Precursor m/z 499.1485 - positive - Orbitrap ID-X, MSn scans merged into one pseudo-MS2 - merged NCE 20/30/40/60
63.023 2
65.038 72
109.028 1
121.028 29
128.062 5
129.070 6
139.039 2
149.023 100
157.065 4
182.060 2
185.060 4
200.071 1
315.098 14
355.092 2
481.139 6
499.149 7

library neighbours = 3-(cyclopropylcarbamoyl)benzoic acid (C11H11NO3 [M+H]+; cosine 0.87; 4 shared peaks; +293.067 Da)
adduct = [M+H]+
neutral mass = 498.1427
candidate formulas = C30H27O3PS (-1.3 ppm), C28H22N2O7 (-3.0 ppm), C24H19ClN10O (-3.9 ppm), C16H27F4N2O9P (+4.4 ppm); 223 CHNOPSFCl formulas within 5 ppm
formula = C28H22N2O7
precursor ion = C28H23N2O7+
fragments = 315.098 C16H15N2O5+, 149.023 C8H5O3+, 129.070 C10H9+, 121.028 C7H5O2+, 65.038 C5H5+
rdbe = 19
groups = ester, amide, methoxy, benzene ring
smiles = COc1cc(C=NNC(=O)COc2cccc3ccccc23)ccc1OC(=O)c1ccc2c(c1)OCO2
